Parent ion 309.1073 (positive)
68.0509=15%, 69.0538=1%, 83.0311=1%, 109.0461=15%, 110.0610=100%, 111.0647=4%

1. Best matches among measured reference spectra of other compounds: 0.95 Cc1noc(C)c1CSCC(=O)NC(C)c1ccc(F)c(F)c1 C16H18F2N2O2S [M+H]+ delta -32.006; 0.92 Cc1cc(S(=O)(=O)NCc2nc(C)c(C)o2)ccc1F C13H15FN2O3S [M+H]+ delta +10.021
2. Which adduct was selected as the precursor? [M+H]+
3. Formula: C15H17FN2O2S
4. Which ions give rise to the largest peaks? 109.0461 C7H6F+; 68.0509 C4H6N+
5. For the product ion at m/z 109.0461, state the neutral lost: C8H12N2O2S
6. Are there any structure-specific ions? 109.0461 = fluorobenzyl
7. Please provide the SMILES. Cc1noc(C)c1CSCC(=O)NCc1ccc(F)cc1
8. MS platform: Bruker timsTOF Pro 2
9. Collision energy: 40 eV
10. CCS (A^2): 161.0
